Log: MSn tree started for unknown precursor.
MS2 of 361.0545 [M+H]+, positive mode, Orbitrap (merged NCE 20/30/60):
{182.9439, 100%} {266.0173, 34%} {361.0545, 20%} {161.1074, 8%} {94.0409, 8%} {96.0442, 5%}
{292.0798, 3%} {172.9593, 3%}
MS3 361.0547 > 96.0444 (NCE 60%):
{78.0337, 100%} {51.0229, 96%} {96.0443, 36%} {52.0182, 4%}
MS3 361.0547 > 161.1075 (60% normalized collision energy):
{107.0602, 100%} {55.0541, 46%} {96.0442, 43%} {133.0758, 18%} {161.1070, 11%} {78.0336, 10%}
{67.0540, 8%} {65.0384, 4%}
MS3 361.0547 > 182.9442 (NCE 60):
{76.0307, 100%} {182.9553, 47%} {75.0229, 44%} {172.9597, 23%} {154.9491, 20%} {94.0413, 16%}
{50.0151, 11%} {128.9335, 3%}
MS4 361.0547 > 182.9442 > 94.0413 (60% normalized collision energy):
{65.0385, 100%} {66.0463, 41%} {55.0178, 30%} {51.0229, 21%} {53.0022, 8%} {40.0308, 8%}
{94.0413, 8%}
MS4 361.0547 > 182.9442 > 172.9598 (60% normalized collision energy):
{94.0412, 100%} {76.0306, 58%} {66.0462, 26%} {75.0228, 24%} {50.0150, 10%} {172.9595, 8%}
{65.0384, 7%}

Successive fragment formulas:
C17H18BrN2O2+ -(C12H12BrNO)-> C5H6NO+
C17H18BrN2O2+ -(C7H5BrO2)-> C10H13N2+
C17H18BrN2O2+ -(C10H14N2O)-> C7H4BrO+
FORMULA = C17H17BrN2O2
SMILES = C(=O)(c1ccccc1Br)N1CCC(COc2ccccn2)C1
